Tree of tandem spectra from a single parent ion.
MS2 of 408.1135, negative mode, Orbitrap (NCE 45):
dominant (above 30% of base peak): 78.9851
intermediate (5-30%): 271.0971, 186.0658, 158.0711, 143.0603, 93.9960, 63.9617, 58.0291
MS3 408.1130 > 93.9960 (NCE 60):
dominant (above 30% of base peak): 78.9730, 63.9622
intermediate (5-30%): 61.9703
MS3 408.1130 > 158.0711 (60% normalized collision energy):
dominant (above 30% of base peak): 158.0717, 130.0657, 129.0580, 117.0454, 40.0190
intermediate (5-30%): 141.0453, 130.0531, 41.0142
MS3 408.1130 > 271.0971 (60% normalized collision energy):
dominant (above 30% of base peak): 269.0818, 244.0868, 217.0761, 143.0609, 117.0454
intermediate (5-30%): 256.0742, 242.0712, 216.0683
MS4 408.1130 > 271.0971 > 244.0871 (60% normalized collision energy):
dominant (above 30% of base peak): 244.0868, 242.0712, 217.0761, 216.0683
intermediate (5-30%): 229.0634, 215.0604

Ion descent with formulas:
C20H18N5O3S- -(C19H14N4O)-> CH4NO2S-
C20H18N5O3S- -(C3H7NO3S)-> C17H11N4- -(CHN)-> C16H10N3-
Give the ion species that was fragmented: [M-H]-. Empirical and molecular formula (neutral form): C20H19N5O3S. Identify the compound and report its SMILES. CC(=O)N1N=C(c2ccccc2NS(C)(=O)=O)CC1c1cccc2nccnc12.
